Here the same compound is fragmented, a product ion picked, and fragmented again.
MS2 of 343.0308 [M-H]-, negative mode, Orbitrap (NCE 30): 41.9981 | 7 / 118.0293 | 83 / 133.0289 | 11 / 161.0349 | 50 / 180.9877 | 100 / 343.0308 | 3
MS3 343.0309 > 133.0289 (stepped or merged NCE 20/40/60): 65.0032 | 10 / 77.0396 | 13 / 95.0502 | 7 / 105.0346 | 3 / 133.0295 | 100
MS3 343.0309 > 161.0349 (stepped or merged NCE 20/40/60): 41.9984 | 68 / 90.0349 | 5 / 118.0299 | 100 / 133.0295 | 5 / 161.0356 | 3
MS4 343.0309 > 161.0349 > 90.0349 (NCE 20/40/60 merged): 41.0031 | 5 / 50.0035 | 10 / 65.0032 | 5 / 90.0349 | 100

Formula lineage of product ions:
C17H12ClN2O2S- -(C9H7ClS)-> C8H5N2O2- -(C2HNO2)-> C6H4N-
Q: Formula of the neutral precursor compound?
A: C17H13ClN2O2S
Q: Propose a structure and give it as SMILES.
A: c1c(O)cccc1C=NNC(=O)c1sc2cc(C)ccc2c1Cl
